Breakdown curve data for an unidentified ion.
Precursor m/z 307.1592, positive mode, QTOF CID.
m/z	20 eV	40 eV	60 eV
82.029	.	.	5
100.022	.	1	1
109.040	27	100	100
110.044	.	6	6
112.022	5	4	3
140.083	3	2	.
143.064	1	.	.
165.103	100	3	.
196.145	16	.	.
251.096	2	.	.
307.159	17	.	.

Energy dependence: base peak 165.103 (C9H13N2O+) at low CE -> 109.040 (C5H5N2O+) at high CE.
Adduct	[M+H]+
Fragments	196.145 C10H18N3O+, 165.103 C9H13N2O+, 109.040 C5H5N2O+
Formula	C15H22N4OS
Smiles	n1ccsc1CCN(C)C(=O)c1cn(C(C)(C)C)nc1C
